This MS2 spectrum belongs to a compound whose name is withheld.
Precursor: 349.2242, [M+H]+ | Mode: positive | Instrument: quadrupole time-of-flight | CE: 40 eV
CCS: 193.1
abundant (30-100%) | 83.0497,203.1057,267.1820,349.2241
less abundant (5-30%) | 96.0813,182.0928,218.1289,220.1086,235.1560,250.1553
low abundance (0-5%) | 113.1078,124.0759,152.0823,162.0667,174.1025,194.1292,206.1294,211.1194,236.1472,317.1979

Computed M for [M+H]+: 349.2242 - 1.0073 = 348.2169
Against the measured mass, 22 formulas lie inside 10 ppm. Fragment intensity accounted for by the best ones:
C18H28N4O3 +2.2 ppm, 99%
C13H29ClN8O +4.7 ppm, 86%
C12H29N8O2P +5.2 ppm, 87%
C11H25FN10O2 +6.7 ppm, 94%
C14H24N10O +10.0 ppm, 92%
C18H28N4O3 (+2.2 ppm, RDBE 7) gives the best fit to the product ions.
So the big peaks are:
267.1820 C13H23N4O2+, loss of C5H6O
250.1553 C13H20N3O2+, loss of C5H9NO
235.1560 C12H19N4O+, loss of C6H10O2
220.1086 C11H14N3O2+, loss of C7H15NO
218.1289 C12H16N3O+, loss of C6H13NO2
206.1294 C11H16N3O+, loss of C7H13NO2
182.0928 C8H12N3O2+, loss of C10H17NO
96.0813 C6H10N+, loss of C12H19N3O3
83.0497 C5H7O+, loss of C13H22N4O2
Assign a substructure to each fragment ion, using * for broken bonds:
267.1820 *NC1CN(c2cc(OC)nc(COC)n2)CC1(C)C
250.1553 *C1CN(c2cc(OC)nc(COC)n2)CC1(C)C
220.1086 *N(CC(*)(C)C)c1cc(OC)nc(COC)n1
206.1294 *c1nc(OC)cc(N2CC(*)C(C)(C)C2)n1
Record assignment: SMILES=COCc1nc(OC)cc(N2CC(NC(=O)C3CC3C)C(C)(C)C2)n1; formula=C18H28N4O3
